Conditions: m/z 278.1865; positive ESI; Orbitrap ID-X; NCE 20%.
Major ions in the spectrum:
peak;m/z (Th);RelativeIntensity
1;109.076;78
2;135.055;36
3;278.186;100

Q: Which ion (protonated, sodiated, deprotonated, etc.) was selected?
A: [M+H]+
Q: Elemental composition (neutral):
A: C15H23N3O2
Q: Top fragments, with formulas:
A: 135.055 C7H7N2O+; 109.076 C6H9N2+
Q: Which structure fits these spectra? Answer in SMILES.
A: Cc1cc(NC(=O)NC2CC(C)(C)OC2(C)C)ccn1
